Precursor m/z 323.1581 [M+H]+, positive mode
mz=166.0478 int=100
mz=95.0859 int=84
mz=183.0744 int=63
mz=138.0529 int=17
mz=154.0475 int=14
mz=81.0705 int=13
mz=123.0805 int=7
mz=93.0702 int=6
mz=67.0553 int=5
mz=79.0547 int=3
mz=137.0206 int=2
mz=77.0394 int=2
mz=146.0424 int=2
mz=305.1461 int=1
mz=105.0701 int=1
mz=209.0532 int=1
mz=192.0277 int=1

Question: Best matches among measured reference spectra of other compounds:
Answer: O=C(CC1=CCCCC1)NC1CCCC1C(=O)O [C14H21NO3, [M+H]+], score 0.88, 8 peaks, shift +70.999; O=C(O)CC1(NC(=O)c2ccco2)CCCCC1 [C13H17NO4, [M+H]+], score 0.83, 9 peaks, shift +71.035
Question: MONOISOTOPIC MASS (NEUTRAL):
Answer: 322.1504
Question: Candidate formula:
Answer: C14H21F3N2O3
Question: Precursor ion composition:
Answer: C14H22F3N2O3+
Question: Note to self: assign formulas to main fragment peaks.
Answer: 183.0744 C6H10F3N2O+, 166.0478 C6H7F3NO+, 154.0475 C5H7F3NO+, 138.0529 C5H7F3N+, 123.0805 C8H11O+, 95.0859 C7H11+, 93.0702 C7H9+, 81.0705 C6H9+
Question: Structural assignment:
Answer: NC(=O)C1CN(C(=O)CC2(O)CCCCC2)CC1C(F)(F)F
Question: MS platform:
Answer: Bruker timsTOF Pro 2
Question: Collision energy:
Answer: 40 eV
Question: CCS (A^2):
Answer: 168.8
